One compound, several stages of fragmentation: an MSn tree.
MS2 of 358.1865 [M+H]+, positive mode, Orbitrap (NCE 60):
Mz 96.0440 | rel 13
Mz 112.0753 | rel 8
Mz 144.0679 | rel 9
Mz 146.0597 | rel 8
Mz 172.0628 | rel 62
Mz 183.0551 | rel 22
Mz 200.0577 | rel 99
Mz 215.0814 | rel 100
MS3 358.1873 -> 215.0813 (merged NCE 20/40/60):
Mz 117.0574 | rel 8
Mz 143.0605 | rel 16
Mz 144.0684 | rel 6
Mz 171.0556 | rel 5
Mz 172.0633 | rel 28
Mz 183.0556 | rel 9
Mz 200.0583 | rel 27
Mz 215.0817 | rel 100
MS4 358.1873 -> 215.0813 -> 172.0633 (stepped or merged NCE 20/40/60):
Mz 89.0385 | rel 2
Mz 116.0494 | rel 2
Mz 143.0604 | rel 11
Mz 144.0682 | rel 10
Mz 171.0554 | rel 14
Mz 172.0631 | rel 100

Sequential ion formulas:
C18H24N5O3+ -(C6H13N3O)-> C12H11N2O2+ -(C2H3O)-> C10H8N2O+
Question: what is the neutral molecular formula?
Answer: C18H23N5O3
Question: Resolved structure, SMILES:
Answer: COc1ccccc1-n1ncc(C(=O)N2CCN(CC(N)=O)CC2)c1C
Question: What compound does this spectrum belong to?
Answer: 2-{4-[1-(2-methoxyphenyl)-5-methyl-1H-pyrazole-4-carbonyl]piperazin-1-yl}acetamide
